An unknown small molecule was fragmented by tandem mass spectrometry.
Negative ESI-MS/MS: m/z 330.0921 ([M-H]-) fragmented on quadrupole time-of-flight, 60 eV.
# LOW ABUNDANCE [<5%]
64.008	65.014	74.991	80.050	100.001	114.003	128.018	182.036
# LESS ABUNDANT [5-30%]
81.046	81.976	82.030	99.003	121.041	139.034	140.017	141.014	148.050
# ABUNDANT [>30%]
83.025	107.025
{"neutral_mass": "331.0991", "precursor_ion": "C16H16N3O3S-", "fragments": "141.014 C5H5N2OS-, 139.034 C6H7N2S-, 99.003 C3H3N2S-, 82.030 C4H4NO-, 81.976 C3NS-", "formula": "C16H17N3O3S", "rdbe": "10", "groups": "amide, benzene ring, thiazole", "smiles": "CC(=O)Nc1nc(C(=O)N2Cc3ccccc3OCC2C)cs1"}
